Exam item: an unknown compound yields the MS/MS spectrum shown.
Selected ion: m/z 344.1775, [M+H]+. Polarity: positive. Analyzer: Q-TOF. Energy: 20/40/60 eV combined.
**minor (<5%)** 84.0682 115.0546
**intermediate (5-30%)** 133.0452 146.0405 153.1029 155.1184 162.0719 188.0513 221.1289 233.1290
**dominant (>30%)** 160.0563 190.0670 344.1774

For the [M+H]+ case the neutral comes to 344.1775 - 1.0073 = 343.1702 Da.
44 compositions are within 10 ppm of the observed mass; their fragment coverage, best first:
C19H22FN3O2 +1.8 ppm, 100%
C9H20F3N9O2 +3.0 ppm, 86%
C12H19F2N9O +6.3 ppm, 85%
C10H24F2N7O2P +1.5 ppm, 79%
C9H23F2N9OS -3.5 ppm, 71%
Since C19H22FN3O2 explains more fragment intensity than any rival, it was chosen (+1.8 ppm, RDBE 10).
Annotated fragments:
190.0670 C11H9FNO+, loss of C8H14N2O
188.0513 C11H7FNO+, loss of C8H16N2O
162.0719 C10H9FN+, loss of C9H14N2O2
160.0563 C10H7FN+, loss of C9H16N2O2
155.1184 C8H15N2O+, loss of C11H8FNO
146.0405 C9H5FN+, loss of C10H18N2O2
Structural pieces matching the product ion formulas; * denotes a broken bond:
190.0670 *C(=O)c1cc2ccc(F)cc2nc1C
188.0513 *C(=O)c1cc2ccc(F)cc2nc1C
162.0719 *c1cc2ccc(F)cc2nc1C
160.0563 *c1cc2ccc(F)cc2nc1C
Best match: c1cc(F)cc2nc(C)c(C(=O)N3CCN(C4CCOC4)CC3)cc12 [C19H22FN3O2]
